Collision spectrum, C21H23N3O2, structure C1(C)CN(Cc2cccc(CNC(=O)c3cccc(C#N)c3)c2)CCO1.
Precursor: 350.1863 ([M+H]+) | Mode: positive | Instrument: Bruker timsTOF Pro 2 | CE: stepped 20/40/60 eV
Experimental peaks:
      m/z     I [%] assignment
  91.0547         2     C7H7+
 100.0759         3  C5H10NO+
 102.0343        32    C7H4N+
 119.0734         8    C8H9N+
 121.0652         7
 130.0292       100   C8H4NO+
 249.1025        51 C16H13N2O+
 350.1871        78 C21H24N3O2+
